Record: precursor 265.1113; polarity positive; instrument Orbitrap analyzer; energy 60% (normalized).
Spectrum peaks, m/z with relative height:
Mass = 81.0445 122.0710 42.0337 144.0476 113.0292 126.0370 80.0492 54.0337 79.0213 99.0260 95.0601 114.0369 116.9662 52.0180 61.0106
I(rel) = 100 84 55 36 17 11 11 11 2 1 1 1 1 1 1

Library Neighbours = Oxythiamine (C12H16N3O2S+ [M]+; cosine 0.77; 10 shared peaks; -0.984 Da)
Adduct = [M]+
Formula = C12H17N4OS+
Precursor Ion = C12H17N4OS+
Fragments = 144.0476 C6H10NOS+, 126.0370 C6H8NS+, 122.0710 C6H8N3+, 113.0292 C5H7NS+
Np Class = Alkaloids > Nicotinic acid alkaloids
Smiles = Cc1ncc(C[n+]2csc(CCO)c2C)c(N)n1
Name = thiamine
Reported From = Escherichia coli, Homo sapiens and others
